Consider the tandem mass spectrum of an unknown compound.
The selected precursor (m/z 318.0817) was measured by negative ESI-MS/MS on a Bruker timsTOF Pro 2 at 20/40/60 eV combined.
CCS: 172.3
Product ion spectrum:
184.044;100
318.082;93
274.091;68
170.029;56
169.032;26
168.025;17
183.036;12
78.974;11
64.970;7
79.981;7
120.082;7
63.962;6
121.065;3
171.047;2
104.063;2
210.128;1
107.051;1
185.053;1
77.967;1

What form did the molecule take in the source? [M-H]-
Which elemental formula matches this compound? C16H17NO4S
Any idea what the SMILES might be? Cc1ccc(C)c(S(=O)(=O)NCc2ccc(C(=O)O)cc2)c1
